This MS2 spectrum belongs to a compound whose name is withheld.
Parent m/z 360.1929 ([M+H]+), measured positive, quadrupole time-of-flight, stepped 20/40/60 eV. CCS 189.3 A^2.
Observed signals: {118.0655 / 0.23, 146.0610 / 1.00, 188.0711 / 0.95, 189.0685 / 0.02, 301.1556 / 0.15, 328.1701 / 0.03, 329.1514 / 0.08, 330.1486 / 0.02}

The [M+H]+ assignment implies a neutral mass of 360.1929 - 1.0073 = 359.1856 Da.
10 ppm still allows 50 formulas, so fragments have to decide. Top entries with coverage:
C19H25N3O4 +3.1 ppm, 100%
C17H22FN7O -3.8 ppm, 99%
C19H25F4NO -4.5 ppm, 93%
C14H23F2N7O2 -7.0 ppm, 93%
Assigned: C19H25N3O4; ppm error +3.1; rings + double bonds 9.
Assigned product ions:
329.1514 C18H21N2O4+, loss of methylamine (CH5N)
328.1701 C18H22N3O3+, loss of methanol (CH4O)
301.1556 C17H21N2O3+, loss of C2H5NO
188.0711 C11H10NO2+, loss of C8H16N2O2
146.0610 C9H8NO+, loss of C10H18N2O3
118.0655 C8H8N+, loss of C11H18N2O4
Fragment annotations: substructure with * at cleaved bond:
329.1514 *C(=O)C1(COC)CCCN1C(=O)c1ccc2c(c1)CCN2C(C)=O
328.1701 *CC1(C(=O)NC)CCCN1C(=O)c1ccc2c(c1)CCN2C(C)=O
301.1556 *C1(COC)CCCN1C(=O)c1ccc2c(c1)CCN2C(C)=O
188.0711 *C(=O)c1ccc2c(c1)CCN2C(C)=O
Everything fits CNC(=O)C1(COC)CCCN1C(=O)c1ccc2c(c1)CCN2C(C)=O, a C19H25N3O4 molecule.
